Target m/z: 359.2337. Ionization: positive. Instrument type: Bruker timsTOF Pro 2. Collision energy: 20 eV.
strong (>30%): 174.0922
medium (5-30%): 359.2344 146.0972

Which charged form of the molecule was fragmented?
[M+H]+
Formulas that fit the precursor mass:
C12H32FN6O3P (+1.9 ppm), C21H30N2O3 (+2.2 ppm), C15H32F2N2O5 (-4.2 ppm); 29 CHNOPSFCl formulas within 10 ppm
Neutral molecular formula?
C21H30N2O3
Interpreted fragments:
174.0922 C11H12NO+; 146.0972 C10H12N+
What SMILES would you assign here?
CCOC1CC(NC(=O)c2cc(C3CC3)[nH]c2C2CC2)C12CCOCC2
